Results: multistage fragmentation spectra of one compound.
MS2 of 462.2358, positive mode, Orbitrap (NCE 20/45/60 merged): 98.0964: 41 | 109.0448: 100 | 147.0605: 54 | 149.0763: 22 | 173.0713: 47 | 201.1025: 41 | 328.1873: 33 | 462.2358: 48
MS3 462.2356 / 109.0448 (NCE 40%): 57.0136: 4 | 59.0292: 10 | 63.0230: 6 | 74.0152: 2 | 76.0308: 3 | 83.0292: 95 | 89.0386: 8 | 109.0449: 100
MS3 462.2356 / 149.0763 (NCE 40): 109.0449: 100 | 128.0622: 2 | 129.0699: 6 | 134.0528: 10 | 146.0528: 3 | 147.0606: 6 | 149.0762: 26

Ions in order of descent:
C28H30F2N3O+, minus C21H24FN3O gives C7H6F+
C28H30F2N3O+, minus C18H20FN3O gives C10H10F+
Adduct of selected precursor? [M+H]+
Elemental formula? C28H29F2N3O
Suggested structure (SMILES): O=c1[nH]c2ccccc2n1C1CCN(CCCC(c2ccc(F)cc2)c2ccc(F)cc2)CC1
Chemical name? pimozide
